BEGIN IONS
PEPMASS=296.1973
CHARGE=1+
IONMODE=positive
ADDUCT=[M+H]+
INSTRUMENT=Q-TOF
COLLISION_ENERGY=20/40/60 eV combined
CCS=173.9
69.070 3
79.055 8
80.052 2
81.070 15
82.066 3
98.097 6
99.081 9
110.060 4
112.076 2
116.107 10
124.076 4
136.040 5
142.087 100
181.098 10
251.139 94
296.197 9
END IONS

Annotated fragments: 251.139 C13H19N2O3+; 181.098 C9H13N2O2+; 142.087 C7H12NO2+; 116.107 C6H14NO+; 81.070 C6H9+
Determine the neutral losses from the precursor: C2H7N (dimethylamine or ethylamine) to 251.139
Suggest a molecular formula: C15H25N3O3
functional_groups: alcohol, tertiary amine, urea, piperidine, furan
Structure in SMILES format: CN(C)C(CNC(=O)N1CCC(CO)CC1)c1ccco1
